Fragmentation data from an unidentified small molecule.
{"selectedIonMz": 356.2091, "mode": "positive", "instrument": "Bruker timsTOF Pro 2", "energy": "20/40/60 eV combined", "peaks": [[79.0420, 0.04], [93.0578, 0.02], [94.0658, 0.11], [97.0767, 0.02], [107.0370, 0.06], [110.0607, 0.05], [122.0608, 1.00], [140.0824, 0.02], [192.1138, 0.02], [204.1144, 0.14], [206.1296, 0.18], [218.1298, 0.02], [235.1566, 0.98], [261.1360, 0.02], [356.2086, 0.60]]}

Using [M+H]+, the arithmetic 356.2091 - 1.0073 gives 355.2018 Da for M.
Taking C19H25N5O2 from the 33 candidates at 10 ppm (+2.8 ppm error, RDBE 10).
Interpreting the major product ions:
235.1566 C12H19N4O+, loss of C7H7NO
206.1296 C11H16N3O+, loss of C8H10N2O
204.1144 C11H14N3O+, loss of C8H12N2O
122.0608 C7H8NO+, loss of C12H18N4O
110.0607 C6H8NO+, loss of C13H18N4O
94.0658 C6H8N+, loss of C13H18N4O2
79.0420 C5H5N+, loss of C14H21N4O2
Bond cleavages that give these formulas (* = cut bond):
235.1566 *N1CCC(c2cc(O)nc(N3CCCC3)n2)C1
122.0608 *C(=O)c1cc[nH]c1CC
110.0607 *Cc1[nH]ccc1C(*)=O
94.0658 *c1cc[nH]c1CC
Correct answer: CCc1[nH]ccc1C(=O)N1CCC(c2cc(O)nc(N3CCCC3)n2)C1 with formula C19H25N5O2
